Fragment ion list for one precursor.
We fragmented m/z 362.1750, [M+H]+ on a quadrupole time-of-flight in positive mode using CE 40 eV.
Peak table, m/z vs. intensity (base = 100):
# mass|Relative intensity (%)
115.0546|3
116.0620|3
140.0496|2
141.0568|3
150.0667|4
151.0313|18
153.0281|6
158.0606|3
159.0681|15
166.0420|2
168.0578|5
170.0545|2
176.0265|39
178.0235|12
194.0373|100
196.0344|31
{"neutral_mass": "361.1669", "precursor_ion": "C18H25ClN5O+", "fragments": "194.0373 C10H9ClNO+; 176.0265 C10H7ClN+; 151.0313 C9H8Cl+", "formula": "C18H24ClN5O", "rdbe": "9", "smiles": "c1cc(Cl)cc2c1CCN(C(=O)NCC(c1cnn(C)c1)N(C)C)C2"}
